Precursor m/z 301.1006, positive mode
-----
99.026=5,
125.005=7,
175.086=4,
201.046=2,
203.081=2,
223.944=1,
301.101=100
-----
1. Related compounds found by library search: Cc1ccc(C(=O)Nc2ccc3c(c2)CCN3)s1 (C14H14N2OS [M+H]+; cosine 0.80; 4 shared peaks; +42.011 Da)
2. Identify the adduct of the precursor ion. [M+H]+
3. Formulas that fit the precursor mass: C16H16N2O2S (+0.2 ppm), C8H18ClFN6OS (-0.7 ppm), C14H18FO4P (+2.2 ppm), C11H19F3N2S2 (-2.8 ppm); 22 CHNOPSFCl formulas within 5 ppm
4. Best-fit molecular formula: C16H16N2O2S
5. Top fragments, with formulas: 175.086 C10H11N2O+, 125.005 C6H5OS+, 99.026 C5H7S+
6. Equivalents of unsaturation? 10
7. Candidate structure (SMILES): Cc1ccsc1C(=O)Nc1ccc2c(c1)CCC(=O)N2C
8. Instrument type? Orbitrap ID-X
9. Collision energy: 20% (normalized)
